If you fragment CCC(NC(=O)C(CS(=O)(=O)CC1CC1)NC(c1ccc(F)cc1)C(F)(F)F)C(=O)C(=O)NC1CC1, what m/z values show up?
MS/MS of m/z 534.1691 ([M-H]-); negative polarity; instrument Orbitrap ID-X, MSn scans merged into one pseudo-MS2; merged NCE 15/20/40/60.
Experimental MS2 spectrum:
m/z, INTENSITY
63.962, 1000
78.985, 34
112.040, 33
119.017, 852
195.077, 125
214.054, 25
243.093, 67
267.093, 34
271.088, 72
298.071, 109
312.114, 44
326.130, 366
354.124, 136
374.130, 62
376.126, 30
394.137, 160
396.132, 167
414.143, 260
514.160, 71
534.166, 196
